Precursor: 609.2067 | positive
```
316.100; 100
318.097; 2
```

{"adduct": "[2M+Na]+", "neutral_mass": "293.1086", "formula": "C15H19NO3S", "instrument": "Bruker timsTOF Pro 2", "collision_energy": "stepped 20/40/60 eV", "ccs": "246.3"}
